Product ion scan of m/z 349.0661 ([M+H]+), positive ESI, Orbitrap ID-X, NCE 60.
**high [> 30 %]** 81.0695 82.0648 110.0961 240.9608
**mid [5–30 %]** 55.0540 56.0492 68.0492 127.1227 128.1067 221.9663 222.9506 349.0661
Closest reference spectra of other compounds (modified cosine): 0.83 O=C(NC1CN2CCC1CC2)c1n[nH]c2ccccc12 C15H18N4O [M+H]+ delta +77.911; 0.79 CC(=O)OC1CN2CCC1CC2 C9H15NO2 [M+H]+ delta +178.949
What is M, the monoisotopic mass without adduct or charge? 348.0586
What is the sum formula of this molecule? C15H17BrN4O
Total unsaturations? 9
What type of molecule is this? Benzenoids > Benzene and substituted derivatives > Benzoic acids and derivatives
Resolved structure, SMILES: O=C(NC1CN2CCC1CC2)c1cc(Br)cc2[nH]cnc12
